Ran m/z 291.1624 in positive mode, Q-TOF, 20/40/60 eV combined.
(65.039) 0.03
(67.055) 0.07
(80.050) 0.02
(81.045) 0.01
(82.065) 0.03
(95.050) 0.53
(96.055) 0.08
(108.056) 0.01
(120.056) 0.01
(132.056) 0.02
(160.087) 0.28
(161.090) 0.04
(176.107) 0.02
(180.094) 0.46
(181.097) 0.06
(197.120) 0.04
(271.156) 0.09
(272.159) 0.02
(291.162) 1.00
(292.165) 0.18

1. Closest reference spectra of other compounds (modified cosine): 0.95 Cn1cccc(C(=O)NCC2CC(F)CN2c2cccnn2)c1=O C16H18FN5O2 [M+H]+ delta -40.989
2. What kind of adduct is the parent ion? [M+H]+
3. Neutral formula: C15H19FN4O
4. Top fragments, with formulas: 180.094 C9H11FN3+; 160.087 C9H10N3+; 95.050 C6H7O+
5. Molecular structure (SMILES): O=C(NCC1CC(F)CN1c1cccnn1)C1=CCCC1
